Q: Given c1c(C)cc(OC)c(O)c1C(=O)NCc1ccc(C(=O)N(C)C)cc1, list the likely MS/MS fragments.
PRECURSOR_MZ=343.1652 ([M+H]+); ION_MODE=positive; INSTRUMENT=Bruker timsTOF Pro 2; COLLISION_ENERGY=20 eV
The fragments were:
165.055[100]
162.092[38]
179.118[30]
343.166[27]
298.108[13]
134.097[4]
326.141[2]
CCS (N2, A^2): 191.8
